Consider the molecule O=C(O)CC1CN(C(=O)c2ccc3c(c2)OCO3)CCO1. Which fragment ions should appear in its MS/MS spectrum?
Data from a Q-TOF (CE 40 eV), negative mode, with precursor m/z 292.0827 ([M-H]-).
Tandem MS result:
mass,Intensity %,label
91.0181,45,C6H3O-
121.0288,100,C7H5O2-
130.0662,3,C9H8N-
159.0317,4,
165.0187,56,
